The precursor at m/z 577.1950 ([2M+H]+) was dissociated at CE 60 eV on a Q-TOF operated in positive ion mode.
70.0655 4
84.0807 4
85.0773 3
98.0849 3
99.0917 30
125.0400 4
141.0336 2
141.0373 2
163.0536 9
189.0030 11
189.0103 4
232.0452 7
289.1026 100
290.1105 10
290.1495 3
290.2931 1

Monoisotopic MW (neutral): 288.0944
From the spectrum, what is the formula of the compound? C12H17FN2O3S
Fragment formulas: 163.0536 C5H11N2O2S+, 125.0400 C7H6FO+, 99.0917 C5H11N2+, 98.0849 C5H10N2+, 84.0807 C5H10N+, 70.0655 C4H8N+
Proposed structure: COc1ccc(S(=O)(=O)N2CCCNCC2)cc1F
